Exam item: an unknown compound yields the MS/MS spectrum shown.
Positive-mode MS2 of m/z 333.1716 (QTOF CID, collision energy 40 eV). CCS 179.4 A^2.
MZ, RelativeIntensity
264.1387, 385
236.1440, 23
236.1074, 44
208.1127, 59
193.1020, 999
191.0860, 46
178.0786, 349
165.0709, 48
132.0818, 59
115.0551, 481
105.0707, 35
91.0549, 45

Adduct [M+H]+ -> M = 333.1716 - 1.0073 = 332.1643 Da
Filtering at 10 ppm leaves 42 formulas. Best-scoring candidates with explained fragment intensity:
C20H20N4O +1.8 ppm, 100%
C10H18F2N10O +3.0 ppm, 100%
C10H21FN10S -3.7 ppm, 97%
C13H17FN10 +6.5 ppm, 100%
Fragments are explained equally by C20H20N4O and C13H17FN10; identified formula C20H20N4O (+1.8 ppm, RDBE 13).
Key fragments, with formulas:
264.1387 C18H18NO+, loss of C2H3N3
208.1127 C15H14N+, loss of C5H7N3O
193.1020 C15H13+, loss of C5H8N4O
191.0860 C15H11+, loss of C5H10N4O
178.0786 C14H10+, loss of C6H11N4O
165.0709 C13H9+, loss of C7H12N4O
132.0818 C9H10N+, loss of C11H11N3O
115.0551 C9H7+, loss of C11H14N4O
91.0549 C7H7+, loss of C13H14N4O; benzyl/tropylium
We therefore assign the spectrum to N1(C(=O)CCn2cncn2)Cc2ccccc2C(c2ccccc2)C1, a compound of formula C20H20N4O.
Stereochemistry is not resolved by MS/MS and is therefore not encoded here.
